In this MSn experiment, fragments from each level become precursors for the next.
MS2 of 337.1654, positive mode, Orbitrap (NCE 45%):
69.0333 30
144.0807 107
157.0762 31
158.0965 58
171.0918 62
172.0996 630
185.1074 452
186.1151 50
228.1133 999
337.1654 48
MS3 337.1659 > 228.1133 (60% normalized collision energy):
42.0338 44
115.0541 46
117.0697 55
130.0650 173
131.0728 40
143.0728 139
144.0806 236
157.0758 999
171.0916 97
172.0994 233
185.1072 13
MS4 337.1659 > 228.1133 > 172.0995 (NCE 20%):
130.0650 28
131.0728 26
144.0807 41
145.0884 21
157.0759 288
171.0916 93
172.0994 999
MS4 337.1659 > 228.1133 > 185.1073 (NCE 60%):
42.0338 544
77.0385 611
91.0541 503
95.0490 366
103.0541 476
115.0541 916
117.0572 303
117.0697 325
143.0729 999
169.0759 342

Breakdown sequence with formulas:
C19H21N4O2+ -(C6H7NO)-> C13H14N3O+ -(C2H2NO)-> C11H12N2+
C19H21N4O2+ -(C6H7NO)-> C13H14N3O+ -(CHNO)-> C12H13N2+
Adduct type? [M+H]+. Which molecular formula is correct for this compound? C19H20N4O2. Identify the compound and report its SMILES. Cn1nccc1-c1ccc(CCNC(=O)c2cc(C3CC3)on2)cc1.
